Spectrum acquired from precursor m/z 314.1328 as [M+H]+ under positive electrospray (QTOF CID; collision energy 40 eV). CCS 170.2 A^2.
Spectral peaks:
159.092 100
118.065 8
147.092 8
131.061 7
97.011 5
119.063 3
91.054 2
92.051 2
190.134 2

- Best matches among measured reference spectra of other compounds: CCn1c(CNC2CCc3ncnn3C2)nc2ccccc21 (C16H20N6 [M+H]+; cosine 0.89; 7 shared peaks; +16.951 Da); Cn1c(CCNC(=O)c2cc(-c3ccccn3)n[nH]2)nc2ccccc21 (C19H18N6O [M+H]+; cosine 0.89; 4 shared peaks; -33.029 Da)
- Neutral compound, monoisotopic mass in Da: 313.1249
- From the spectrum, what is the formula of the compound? C17H19N3OS
- Deduce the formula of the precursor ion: C17H20N3OS+
- Fragment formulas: 159.092 C10H11N2+; 147.092 C9H11N2+; 131.061 C8H7N2+; 97.011 C5H5S+
- Elucidated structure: CCn1c(CN(C)C(=O)Cc2cccs2)nc2ccccc21
- Molecule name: N-[(1-ethyl-1H-1,3-benzodiazol-2-yl)methyl]-N-methyl-2-(thiophen-2-yl)acetamide
